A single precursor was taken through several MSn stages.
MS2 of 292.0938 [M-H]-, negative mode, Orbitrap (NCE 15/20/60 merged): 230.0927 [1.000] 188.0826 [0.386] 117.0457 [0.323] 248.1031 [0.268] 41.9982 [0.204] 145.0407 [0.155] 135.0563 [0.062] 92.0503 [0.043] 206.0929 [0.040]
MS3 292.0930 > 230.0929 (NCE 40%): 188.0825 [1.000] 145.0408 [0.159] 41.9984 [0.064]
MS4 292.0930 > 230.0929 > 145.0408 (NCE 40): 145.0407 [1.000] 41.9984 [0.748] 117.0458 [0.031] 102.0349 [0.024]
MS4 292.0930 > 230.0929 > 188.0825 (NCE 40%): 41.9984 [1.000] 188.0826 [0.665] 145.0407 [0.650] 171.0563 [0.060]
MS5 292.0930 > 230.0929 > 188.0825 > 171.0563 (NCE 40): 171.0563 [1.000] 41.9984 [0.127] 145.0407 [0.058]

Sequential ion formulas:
C13H14N3O5- -(CH2O3)-> C12H12N3O2- -(C4H7NO)-> C8H5N2O-
C13H14N3O5- -(CH2O3)-> C12H12N3O2- -(C2H2O)-> C10H10N3O- -(H3N)-> C10H7N2O-
Based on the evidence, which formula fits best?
C13H15N3O5
Identify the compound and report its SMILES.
CC(NC(=O)CC(=O)O)C(=O)Nc1ccccc1C(N)=O
Which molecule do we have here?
3-[[1-(2-carbamoylanilino)-1-oxopropan-2-yl]amino]-3-oxopropanoic acid
Detected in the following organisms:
Penicillium chrysogenum
